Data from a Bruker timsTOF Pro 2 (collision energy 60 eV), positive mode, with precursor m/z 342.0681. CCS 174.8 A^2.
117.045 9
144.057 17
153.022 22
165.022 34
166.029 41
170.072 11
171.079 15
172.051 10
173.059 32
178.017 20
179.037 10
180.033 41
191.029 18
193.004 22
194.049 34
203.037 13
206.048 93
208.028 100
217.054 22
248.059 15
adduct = [M+H]+
formula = C14H16ClN3O3S
smiles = Cn1c(NC(=O)C2(S(C)(=O)=O)CCC2)nc2c(Cl)cccc21
